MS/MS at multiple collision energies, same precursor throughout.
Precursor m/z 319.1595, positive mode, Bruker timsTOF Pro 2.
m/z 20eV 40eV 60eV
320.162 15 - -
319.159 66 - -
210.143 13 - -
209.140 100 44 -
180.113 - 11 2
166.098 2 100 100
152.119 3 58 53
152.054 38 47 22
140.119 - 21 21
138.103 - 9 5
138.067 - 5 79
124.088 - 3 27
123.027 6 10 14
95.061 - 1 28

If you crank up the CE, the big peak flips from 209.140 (C10H17N4O+) to 166.098 (C8H12N3O+).
- Ionized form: [M+H]+
- Note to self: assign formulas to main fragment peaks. 209.140 C10H17N4O+, 180.113 C9H14N3O+, 166.098 C8H12N3O+, 152.119 C8H14N3+, 152.054 C8H10NS+, 140.119 C7H14N3+, 138.067 C6H8N3O+, 124.088 C6H10N3+
- Which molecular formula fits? C16H22N4OS
- What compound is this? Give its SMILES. CCn1nc(C)c(NC(=O)CN2CCc3sccc3C2)c1C
- Library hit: N-(1-ethyl-3,5-dimethyl-1H-pyrazol-4-yl)-2-{4H,5H,6H,7H-thieno[3,2-c]pyridin-5-yl}acetamide
